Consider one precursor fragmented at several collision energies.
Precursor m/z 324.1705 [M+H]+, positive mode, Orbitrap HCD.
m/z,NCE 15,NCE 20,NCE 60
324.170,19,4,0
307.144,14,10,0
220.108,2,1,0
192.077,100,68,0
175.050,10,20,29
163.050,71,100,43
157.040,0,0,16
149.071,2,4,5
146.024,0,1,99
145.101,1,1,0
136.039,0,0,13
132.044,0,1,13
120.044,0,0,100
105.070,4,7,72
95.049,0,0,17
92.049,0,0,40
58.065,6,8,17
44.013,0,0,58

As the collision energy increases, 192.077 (C9H10N3O2+) gives way to 120.044 (C7H6NO+) as the dominant ion.
1. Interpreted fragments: 307.144 C19H19N2O2+, 192.077 C9H10N3O2+, 175.050 C9H7N2O2+, 163.050 C8H7N2O2+, 157.040 C9H5N2O+, 146.024 C8H4NO2+, 132.044 C8H6NO+, 120.044 C7H6NO+
2. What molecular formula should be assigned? C19H21N3O2
3. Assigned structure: CC1(C)CN(C(=O)Nc2cccc(C(N)=O)c2)C1c1ccccc1
